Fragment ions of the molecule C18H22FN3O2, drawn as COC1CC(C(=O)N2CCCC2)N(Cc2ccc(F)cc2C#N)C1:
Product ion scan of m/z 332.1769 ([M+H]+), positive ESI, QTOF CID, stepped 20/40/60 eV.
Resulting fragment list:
- DOMINANT [30-100%]: 134.0412 / 201.0833 / 233.1100
- INTERMEDIATE [5-30%]: 107.0300 / 332.1769
- MINOR [0-5%]: 184.0569 / 185.0640 / 200.0758
Ion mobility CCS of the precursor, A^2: 174.2
